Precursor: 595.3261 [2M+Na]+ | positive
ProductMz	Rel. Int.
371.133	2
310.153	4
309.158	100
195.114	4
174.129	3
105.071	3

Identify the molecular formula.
C17H22N2O2
Peak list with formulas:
309.158 C17H22N2NaO2+; 105.071 C8H9+
Functional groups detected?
amide, alcohol, secondary amine, benzene ring, pyrrolidine
Report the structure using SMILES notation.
O=C(C1CC(O)CN1)N1CC2(CCCC2)c2ccccc21
Which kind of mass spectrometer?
Bruker timsTOF Pro 2
CE:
60 eV
CCS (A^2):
248.7
